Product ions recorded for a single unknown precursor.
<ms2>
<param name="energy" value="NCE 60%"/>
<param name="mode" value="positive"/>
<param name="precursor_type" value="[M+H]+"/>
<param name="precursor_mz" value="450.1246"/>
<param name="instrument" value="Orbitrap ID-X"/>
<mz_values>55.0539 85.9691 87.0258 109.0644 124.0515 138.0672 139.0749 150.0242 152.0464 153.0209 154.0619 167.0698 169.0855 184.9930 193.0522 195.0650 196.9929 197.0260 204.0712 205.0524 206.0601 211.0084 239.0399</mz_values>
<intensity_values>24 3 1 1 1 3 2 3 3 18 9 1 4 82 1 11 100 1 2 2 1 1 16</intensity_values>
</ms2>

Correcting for [M+H]+, the parent compound comes out at 450.1246 - 1.0073 = 449.1173 Da.
A 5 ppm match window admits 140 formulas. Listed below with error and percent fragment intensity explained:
C20H24N3O5PS -0.2 ppm, 100%
C21H24ClN3O4S -0.6 ppm, 100%
C18H18F2N7O3P -0.8 ppm, 99%
C19H20FN5O5S +0.9 ppm, 100%
Both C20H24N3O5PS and C21H24ClN3O4S rationalize the MS/MS pattern to the same extent, and the correct formula is C21H24ClN3O4S (-0.6 ppm, RDBE 11).
Top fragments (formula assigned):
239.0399 C11H12ClN2S+, loss of C10H13NO4
196.9929 C8H6ClN2S+, loss of C13H19NO4
184.9930 C7H6ClN2S+, loss of C14H19NO4
153.0209 C7H6ClN2+, loss of C14H19NO4S
55.0539 C4H7+, loss of C17H18ClN3O4S
Rough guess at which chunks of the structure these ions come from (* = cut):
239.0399 *C(=S)Nc1cccc(Cl)c1N1CCCC1
184.9930 *NC(=S)Nc1cccc(Cl)c1*
55.0539 *CCCC*
It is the C21H24ClN3O4S compound drawn as COc1cc(C(=O)NC(=S)Nc2cccc(Cl)c2N2CCCC2)cc(OC)c1OC.
A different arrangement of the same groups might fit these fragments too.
